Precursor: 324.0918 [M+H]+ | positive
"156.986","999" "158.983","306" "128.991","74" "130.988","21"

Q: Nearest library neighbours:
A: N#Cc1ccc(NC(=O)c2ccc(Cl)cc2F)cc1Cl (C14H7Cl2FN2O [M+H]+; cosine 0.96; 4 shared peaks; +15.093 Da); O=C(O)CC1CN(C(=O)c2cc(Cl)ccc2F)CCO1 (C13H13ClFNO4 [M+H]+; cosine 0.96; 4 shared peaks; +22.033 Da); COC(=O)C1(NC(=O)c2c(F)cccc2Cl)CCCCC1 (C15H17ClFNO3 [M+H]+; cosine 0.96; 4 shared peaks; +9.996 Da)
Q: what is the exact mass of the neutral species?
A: 323.0837
Q: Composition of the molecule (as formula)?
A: C15H15ClFN3O2
Q: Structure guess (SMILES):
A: Cc1noc(C2CCCN(C(=O)c3ccc(Cl)cc3F)C2)n1
Q: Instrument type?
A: Bruker timsTOF Pro 2
Q: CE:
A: 40 eV
Q: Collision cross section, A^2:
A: 167.9
